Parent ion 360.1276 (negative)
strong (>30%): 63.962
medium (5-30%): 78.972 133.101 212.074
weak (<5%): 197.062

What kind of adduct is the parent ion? [M-H]-
Neutral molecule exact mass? 361.1348
Formulas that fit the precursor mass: C19H23NO4S (+0.3 ppm), C9H19ClF3N9O (-1.2 ppm), C16H24FNO5S (-2.9 ppm), C12H20F5N5S (-3.0 ppm); 39 CHNOPSFCl formulas within 5 ppm
Give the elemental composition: C19H23NO4S
Inferred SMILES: Cc1cc(C)c(C)c(S(=O)(=O)NC(Cc2ccccc2)C(=O)O)c1C
MS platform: Orbitrap ID-X
CE: NCE 60
